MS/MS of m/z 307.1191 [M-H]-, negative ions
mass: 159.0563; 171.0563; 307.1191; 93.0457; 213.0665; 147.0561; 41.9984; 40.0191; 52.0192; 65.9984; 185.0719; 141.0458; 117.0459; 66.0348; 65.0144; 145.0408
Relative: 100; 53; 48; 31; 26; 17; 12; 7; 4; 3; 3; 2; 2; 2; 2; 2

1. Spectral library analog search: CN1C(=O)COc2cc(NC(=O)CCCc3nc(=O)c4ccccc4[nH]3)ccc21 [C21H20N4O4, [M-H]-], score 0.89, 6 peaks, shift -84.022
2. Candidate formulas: C10H13FN10O (+1.9 ppm), C17H16N4O2 (-3.1 ppm), C8H18FN8O2P (-3.4 ppm), C9H18ClFN8O (-4.0 ppm), C15H15F3N4 (+4.9 ppm); 19 CHNOPSFCl formulas within 5 ppm
3. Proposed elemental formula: C17H16N4O2
4. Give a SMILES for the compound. O=C(CCCc1nc(=O)c2ccccc2[nH]1)Nc1ccncc1
5. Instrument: Orbitrap ID-X, MSn scans merged into one pseudo-MS2
6. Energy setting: stepped or merged NCE 20/30/40/45/60
